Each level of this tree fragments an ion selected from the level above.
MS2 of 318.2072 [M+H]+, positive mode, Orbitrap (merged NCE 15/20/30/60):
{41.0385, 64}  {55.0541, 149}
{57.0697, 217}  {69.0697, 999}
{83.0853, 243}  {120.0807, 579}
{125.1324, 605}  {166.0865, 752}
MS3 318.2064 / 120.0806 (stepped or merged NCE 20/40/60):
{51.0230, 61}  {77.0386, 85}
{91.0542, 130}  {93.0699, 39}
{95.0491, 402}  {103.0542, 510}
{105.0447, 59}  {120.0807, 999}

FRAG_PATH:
C19H28NO3+, minus C11H18O3 gives C8H10N+
Formula: C19H27NO3
Class: Carboxylic acids and derivatives / Amino acids, peptides, and analogues
Name: nateglinide
Smiles: CC(C)C1CCC(C(=O)NC(Cc2ccccc2)C(=O)O)CC1
